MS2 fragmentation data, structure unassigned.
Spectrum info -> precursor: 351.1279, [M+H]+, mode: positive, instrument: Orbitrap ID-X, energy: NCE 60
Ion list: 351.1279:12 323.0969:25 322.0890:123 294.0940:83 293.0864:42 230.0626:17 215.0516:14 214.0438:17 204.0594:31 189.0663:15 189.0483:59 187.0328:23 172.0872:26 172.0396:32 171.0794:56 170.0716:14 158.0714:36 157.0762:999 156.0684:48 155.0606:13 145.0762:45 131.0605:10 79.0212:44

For [M+H]+ the neutral molecule weighs 351.1279 - 1.0073 = 350.1206.
44 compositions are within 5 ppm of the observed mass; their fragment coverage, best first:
C11H14N10O4 +1.9 ppm, 98%
C19H18N4OS +1.4 ppm, 97%
C9H16F2N10OS +2.5 ppm, 97%
C9H22ClF2N6O2P +2.2 ppm, 86%
C16H19FN4O2S -1.9 ppm, 85%
The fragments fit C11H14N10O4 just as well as C19H18N4OS, but the true formula is C19H18N4OS (+1.4 ppm, RDBE 13).
Which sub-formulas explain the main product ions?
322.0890 C17H14N4OS+, loss of C2H5
293.0864 C16H13N4S+, loss of C3H6O
189.0483 C10H9N2S+, loss of C9H10N2O
The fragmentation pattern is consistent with CCOc1ccc(Nc2nc(-c3c(C)nc4ccccn34)cs2)cc1, formula C19H18N4OS.
